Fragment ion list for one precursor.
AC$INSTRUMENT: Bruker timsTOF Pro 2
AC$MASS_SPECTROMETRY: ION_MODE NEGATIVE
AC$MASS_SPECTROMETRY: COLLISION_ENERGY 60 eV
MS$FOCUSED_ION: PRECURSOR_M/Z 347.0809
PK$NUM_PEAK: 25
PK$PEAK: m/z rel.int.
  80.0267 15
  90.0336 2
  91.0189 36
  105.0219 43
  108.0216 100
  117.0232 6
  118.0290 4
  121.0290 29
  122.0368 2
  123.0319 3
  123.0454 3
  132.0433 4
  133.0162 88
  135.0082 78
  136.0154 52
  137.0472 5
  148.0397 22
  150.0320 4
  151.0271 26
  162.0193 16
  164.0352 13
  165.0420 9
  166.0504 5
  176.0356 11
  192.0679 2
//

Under [M-H]-, neutral M equals 347.0809 + 1.0073 = 348.0882 Da.
108 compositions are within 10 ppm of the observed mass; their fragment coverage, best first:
C12H14F2N4O6 +0.1 ppm, 100%
C17H17ClN2O4 +1.4 ppm, 100%
C16H17N2O5P +1.9 ppm, 100%
C15H16N4O4S -3.0 ppm, 100%
Tie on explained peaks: C17H17ClN2O4 vs C12H14F2N4O6. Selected C17H17ClN2O4 at +1.4 ppm, RDBE 10.
Peak-by-peak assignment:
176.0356 C9H6NO3-, loss of C8H10ClNO
166.0504 C8H8NO3-, loss of C9H8ClNO
164.0352 C8H6NO3-, loss of C9H10ClNO
162.0193 C8H4NO3-, loss of C9H12ClNO
148.0397 C8H6NO2-, loss of C9H10ClNO2
135.0082 C7H3O3-, loss of C10H13ClN2O
121.0290 C7H5O2-, loss of C10H11ClN2O2
118.0290 C7H4NO-, loss of C10H12ClNO3
91.0189 C6H3O-, loss of C11H13ClN2O3
Interpreted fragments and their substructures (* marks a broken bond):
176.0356 *CCNC(=O)c1ccc(O*)cc1O
166.0504 *NC(=O)c1ccc(OC)cc1O
164.0352 *NC(=O)c1ccc(OC)cc1O
162.0193 *CNC(=O)c1ccc(O*)cc1O
Annotation: c1ccc(C(=O)NCCNC(=O)c2ccc(OC)cc2O)c(Cl)c1, C17H17ClN2O4
